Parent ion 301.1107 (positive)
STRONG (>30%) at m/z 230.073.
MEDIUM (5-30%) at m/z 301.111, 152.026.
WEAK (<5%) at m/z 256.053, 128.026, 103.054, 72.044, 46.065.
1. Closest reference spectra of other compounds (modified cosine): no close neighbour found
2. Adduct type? [M+H]+
3. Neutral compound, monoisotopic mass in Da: 300.1029
4. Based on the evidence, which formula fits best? C17H17ClN2O
5. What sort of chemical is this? Organoheterocyclic compounds / Benzoxazines
6. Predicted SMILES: CCN=C1Nc2ccc(Cl)cc2C(C)(c2ccccc2)O1
7. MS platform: Orbitrap ID-X
8. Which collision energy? NCE 20
